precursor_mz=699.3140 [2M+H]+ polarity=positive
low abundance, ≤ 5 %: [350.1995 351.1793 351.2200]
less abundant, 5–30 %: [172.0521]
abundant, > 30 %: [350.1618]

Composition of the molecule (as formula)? C19H19N5O2. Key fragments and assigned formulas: 350.1618 C19H20N5O2+, 172.0521 C9H6N3O+. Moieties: amide; benzene ring; pyridine; pyrrolidine. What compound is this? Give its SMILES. O=C(c1ccc(-c2ncn[nH]2)cc1)N1CCC(OCc2ccncc2)C1. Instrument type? Bruker timsTOF Pro 2. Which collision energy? 40 eV. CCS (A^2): 262.2.
